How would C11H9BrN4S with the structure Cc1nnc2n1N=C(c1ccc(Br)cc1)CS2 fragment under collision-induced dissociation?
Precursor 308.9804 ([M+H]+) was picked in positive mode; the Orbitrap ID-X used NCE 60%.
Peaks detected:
m=41.0258;h=3 [C2H3N+]
m=42.0336;h=49 [C2H4N+]
m=57.9743;h=4
m=59.9899;h=3
m=69.0444;h=36
m=71.9899;h=5 [C2H2NS+]
m=84.0553;h=22 [C3H6N3+]
m=87.0008;h=10
m=99.0008;h=74 [C3H3N2S+]
m=116.0274;h=4 [C3H6N3S+]
m=128.0274;h=100 [C4H6N3S+]
m=181.9600;h=22 [C7H5BrN+]
m=182.9553;h=5
m=194.9679;h=5 [C8H6BrN+]
